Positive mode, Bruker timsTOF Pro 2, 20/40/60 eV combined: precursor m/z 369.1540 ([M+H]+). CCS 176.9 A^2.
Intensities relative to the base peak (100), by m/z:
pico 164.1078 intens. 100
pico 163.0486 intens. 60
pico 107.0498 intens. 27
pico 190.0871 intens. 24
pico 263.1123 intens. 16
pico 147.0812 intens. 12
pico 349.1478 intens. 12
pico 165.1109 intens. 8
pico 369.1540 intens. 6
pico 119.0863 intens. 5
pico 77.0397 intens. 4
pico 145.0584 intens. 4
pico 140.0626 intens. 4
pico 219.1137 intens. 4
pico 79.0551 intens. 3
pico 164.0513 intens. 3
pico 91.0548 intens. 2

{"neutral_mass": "368.1460", "precursor_ion": "C17H20F3N4O2+", "fragments": "349.1478 C17H19F2N4O2+, 263.1123 C10H14F3N4O+, 219.1137 C12H15N2O2+, 190.0871 C11H12NO2+, 163.0486 C6H6F3N2+", "neutral_losses": "FH (hydrogen fluoride) to 349.1478", "diagnostic_ions": "91.0548 = benzyl/tropylium", "formula": "C17H19F3N4O2", "rdbe": "9", "groups": "urea, benzene ring, pyrazole, trifluoromethyl", "smiles": "CC1CN(C(=O)NCc2cn(C)nc2C(F)(F)F)Cc2ccccc2O1"}
